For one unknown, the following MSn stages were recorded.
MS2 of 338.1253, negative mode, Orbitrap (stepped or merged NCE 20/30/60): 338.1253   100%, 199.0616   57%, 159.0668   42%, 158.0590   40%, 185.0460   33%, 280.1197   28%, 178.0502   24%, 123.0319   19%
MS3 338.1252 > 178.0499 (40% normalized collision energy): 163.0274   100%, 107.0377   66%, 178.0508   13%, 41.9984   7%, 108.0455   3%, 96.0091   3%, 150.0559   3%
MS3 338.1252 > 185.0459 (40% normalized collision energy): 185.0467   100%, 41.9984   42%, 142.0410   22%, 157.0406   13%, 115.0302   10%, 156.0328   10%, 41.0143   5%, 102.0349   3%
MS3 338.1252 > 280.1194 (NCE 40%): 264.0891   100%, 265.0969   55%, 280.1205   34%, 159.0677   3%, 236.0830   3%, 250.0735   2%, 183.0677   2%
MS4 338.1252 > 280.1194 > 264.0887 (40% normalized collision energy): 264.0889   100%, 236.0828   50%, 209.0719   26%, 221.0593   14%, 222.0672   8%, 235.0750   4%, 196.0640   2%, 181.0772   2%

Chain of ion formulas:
C17H16N5O3- -(C8H8N4)-> C9H8NO3-
C17H16N5O3- -(C8H11NO2)-> C9H5N4O-
C17H16N5O3- -(C2H2O2)-> C15H14N5O- -(CH4)-> C14H10N5O-
Adduct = [M-H]-
Formula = C17H17N5O3
Smiles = COc1cn(CC(=O)Nc2cccc(-c3ncn[nH]3)c2)c(C)cc1=O
